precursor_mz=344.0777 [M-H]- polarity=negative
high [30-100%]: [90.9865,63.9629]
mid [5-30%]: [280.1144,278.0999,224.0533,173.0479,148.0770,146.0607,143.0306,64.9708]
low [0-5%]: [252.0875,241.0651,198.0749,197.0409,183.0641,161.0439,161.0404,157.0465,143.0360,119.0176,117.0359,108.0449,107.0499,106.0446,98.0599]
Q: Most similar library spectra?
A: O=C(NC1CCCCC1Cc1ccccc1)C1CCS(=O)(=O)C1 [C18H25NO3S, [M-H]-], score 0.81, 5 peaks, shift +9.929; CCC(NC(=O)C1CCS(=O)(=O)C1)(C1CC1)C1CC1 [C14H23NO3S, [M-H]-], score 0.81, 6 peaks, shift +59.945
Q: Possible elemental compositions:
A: C15H17F2NO4S (+1.0 ppm), C8H12ClF4N9 (+2.7 ppm), C11H24NO5PS2 (+4.7 ppm); 84 CHNOPSFCl formulas within 10 ppm
Q: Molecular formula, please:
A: C15H17F2NO4S
Q: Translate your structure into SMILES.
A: O=C(NC1CC1c1ccc(OC(F)F)cc1)C1CCS(=O)(=O)C1
Q: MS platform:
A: Bruker timsTOF Pro 2
Q: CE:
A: 40 eV
Q: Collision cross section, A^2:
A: 183.8
